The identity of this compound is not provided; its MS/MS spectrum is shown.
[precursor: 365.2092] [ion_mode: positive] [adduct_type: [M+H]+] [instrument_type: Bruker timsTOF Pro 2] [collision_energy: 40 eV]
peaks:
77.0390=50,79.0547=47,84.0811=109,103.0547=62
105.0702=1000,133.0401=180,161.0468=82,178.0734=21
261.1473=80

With [M+H]+ as the ion type, we get M = 365.2092 - 1.0073 = 364.2019.
With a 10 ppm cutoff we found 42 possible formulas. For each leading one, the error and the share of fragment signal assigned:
C17H25FN6O2 -1.0 ppm, 100%
C20H24N6O +2.1 ppm, 100%
C18H29N4O2P -2.4 ppm, 94%
C17H28N6OS -7.2 ppm, 100%
Result: C20H24N6O (+2.1 ppm, RDBE 12). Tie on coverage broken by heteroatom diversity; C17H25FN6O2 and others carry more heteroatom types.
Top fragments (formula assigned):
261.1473 C12H17N6O+, loss of C8H8
161.0468 C7H5N4O+, loss of C13H20N2
105.0702 C8H9+, loss of C12H16N6O
103.0547 C8H7+, loss of C12H18N6O
84.0811 C5H10N+, loss of C15H15N5O; tetrahydropyridinium (piperidine type)
79.0547 C6H7+, loss of C14H18N6O
77.0390 C6H5+, loss of C14H20N6O; phenyl
This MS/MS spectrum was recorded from CC(c1ccccc1)N1CCC(NC(=O)c2cnc3c(c2)nnn3C)CC1, which has the formula C20H24N6O.
